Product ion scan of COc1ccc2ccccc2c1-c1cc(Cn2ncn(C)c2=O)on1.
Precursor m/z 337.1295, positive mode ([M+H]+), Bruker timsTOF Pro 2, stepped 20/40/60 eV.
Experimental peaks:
112.050=49 | 126.066=49 | 154.063=66 | 167.074=20 | 168.083=12 | 169.053=12 | 180.076=10 | 182.060=54 | 192.082=11 | 195.070=12 | 196.075=16 | 197.080=16 | 208.064=36 | 210.056=10 | 210.093=29 | 235.088=14 | 236.060=22 | 251.082=78 | 279.079=14 | 337.132=100
